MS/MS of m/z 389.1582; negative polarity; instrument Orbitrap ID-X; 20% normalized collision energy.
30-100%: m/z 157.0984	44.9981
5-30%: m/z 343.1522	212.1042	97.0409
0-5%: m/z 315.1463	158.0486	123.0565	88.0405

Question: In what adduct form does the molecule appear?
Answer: [M+HCOO]-
Question: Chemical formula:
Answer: C16H20N6O3
Question: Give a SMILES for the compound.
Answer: c1(-c2nnnn2CC(=O)N2CCN(C(=O)COC)CC2)ccccc1
